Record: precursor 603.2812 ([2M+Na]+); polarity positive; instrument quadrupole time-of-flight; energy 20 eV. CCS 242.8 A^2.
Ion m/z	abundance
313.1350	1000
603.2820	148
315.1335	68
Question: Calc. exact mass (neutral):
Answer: 290.1453
Question: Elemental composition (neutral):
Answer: C16H22N2OS
